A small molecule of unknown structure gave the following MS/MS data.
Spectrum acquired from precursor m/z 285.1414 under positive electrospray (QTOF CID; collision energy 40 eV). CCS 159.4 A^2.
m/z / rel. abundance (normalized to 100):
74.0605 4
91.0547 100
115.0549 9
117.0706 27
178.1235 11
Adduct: [M+H]+
Formula: C14H18F2N2O2
Smiles: O=C(NCC(F)F)N1CCOC(Cc2ccccc2)C1
Name: 2-benzyl-N-(2,2-difluoroethyl)morpholine-4-carboxamide
